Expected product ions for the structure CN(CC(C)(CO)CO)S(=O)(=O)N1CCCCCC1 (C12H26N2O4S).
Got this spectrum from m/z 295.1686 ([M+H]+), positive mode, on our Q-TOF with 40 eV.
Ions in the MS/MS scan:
69.0704 = 6 C5H9+; 70.0653 = 19 C4H8N+; 81.0700 = 2 C6H9+; 82.0654 = 6 C5H8N+; 83.0724 = 6 C5H9N+; 84.0809 = 12 C5H10N+; 85.0647 = 7 C5H9O+; 86.0961 = 8 C5H12N+; 96.0817 = 19 C6H10N+; 98.0972 = 100 C6H12N+; 100.1123 = 20 C6H14N+; 108.0120 = 58 C2H6NO2S+; 114.0918 = 6 C6H12NO+; 116.1081 = 12 C6H14NO+; 124.0072 = 66; 126.0040 = 3; 162.0590 = 79 C6H12NO2S+; 178.0528 = 2 C6H12NO3S+; 193.1008 = 2 C7H17N2O2S+; 205.1015 = 37 C8H17N2O2S+
CCS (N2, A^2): 161.7
